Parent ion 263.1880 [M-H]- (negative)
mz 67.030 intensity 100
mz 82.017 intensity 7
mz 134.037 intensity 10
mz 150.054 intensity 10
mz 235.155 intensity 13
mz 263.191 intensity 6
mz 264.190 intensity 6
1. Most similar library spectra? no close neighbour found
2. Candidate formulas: C14H24N4O (+1.0 ppm), C11H25FN4O2 (-3.3 ppm), C12H29N2O2P (-5.3 ppm), C13H28O5 (+6.1 ppm), C7H21FN10 (+6.8 ppm); 6 CHNOPSFCl formulas within 10 ppm
3. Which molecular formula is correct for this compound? C14H24N4O
4. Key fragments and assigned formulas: 134.037 C6H4N3O-; 67.030 C3H3N2-
5. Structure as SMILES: CCCC(NCCNC(=O)c1ccn[nH]1)C1CCC1
6. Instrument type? Bruker timsTOF Pro 2
7. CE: 40 eV
8. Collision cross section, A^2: 168.0
